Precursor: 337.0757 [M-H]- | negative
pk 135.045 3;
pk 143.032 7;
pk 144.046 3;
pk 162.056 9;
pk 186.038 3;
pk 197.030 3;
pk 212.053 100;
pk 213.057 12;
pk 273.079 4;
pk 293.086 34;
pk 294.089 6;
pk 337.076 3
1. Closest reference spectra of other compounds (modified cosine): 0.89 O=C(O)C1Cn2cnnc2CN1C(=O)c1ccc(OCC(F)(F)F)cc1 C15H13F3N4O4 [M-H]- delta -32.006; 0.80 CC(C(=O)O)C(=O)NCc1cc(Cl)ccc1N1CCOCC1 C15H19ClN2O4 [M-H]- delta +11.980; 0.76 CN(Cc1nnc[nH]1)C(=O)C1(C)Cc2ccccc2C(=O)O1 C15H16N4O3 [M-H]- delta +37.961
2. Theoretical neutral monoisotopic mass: 338.0827
3. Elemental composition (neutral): C14H12F2N4O4
4. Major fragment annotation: 293.086 C13H11F2N4O2-; 273.079 C13H10FN4O2-; 212.053 C10H8F2NO2-; 186.038 C8H6F2NO2-; 162.056 C9H8NO2-; 143.032 C7H5F2O-
5. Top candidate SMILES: O=C(O)C1Cn2cnnc2CN1C(=O)c1cccc(OC(F)F)c1
6. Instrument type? Bruker timsTOF Pro 2
7. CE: stepped 20/40/60 eV
8. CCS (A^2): 170.7
